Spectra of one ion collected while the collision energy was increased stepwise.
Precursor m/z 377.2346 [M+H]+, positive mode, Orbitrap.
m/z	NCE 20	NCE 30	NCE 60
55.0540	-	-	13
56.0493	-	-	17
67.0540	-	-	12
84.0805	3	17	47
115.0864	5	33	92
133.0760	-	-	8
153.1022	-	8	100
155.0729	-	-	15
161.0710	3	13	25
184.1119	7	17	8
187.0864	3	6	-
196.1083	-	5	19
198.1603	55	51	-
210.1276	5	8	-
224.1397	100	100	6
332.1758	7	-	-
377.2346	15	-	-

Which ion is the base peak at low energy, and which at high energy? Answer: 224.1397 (C11H18N3O2+) and 153.1022 (C8H13N2O+), respectively.
{"fragments": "224.1397 C11H18N3O2+; 198.1603 C10H20N3O+; 196.1083 C9H14N3O2+; 161.0710 C9H9N2O+; 153.1022 C8H13N2O+; 115.0864 C5H11N2O+; 84.0805 C5H10N+; 67.0540 C5H7+", "formula": "C20H29FN4O2", "smiles": "CCN1CCN(C2CCN(C(=O)NC(C)Cc3ccccc3F)CC2)C1=O"}
